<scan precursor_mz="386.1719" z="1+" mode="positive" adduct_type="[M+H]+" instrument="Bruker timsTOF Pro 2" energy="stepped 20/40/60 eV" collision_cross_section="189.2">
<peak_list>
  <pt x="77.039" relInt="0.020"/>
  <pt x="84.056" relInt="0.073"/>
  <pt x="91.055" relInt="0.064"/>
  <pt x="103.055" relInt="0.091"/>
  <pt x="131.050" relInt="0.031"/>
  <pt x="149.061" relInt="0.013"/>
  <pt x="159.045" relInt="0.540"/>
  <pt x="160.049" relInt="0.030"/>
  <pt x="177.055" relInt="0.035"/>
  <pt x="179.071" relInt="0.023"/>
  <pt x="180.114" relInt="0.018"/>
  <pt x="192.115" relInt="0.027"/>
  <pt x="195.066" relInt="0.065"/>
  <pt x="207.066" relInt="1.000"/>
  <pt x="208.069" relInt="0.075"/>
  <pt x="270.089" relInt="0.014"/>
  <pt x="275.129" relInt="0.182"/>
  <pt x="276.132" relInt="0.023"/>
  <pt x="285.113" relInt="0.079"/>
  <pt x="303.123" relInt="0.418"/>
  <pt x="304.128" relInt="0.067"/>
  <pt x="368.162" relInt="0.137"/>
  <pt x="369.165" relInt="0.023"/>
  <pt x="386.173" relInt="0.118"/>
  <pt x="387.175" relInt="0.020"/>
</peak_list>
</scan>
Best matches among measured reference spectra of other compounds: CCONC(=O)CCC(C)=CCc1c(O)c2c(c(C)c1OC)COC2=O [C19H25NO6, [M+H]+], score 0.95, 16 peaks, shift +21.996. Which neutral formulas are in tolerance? C13H29ClN5O4P (+0.1 ppm), C20H23N3O5 (+2.2 ppm), C13H23F4N7S (-6.6 ppm), C16H19N9O3 (+9.2 ppm); 85 CHNOPSFCl formulas within 10 ppm. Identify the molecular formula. C20H23N3O5. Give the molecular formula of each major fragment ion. 303.123 C17H19O5+; 207.066 C11H11O4+; 159.045 C10H7O2+. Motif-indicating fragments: 91.055 = benzyl/tropylium. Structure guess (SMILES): COc1c(C)c2c(c(O)c1CC=C(C)CCC(=O)Nc1cn[nH]c1)C(=O)OC2. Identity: 6-(4-hydroxy-6-methoxy-7-methyl-3-oxo-1,3-dihydro-2-benzofuran-5-yl)-4-methyl-N-(1H-pyrazol-4-yl)hex-4-enamide.
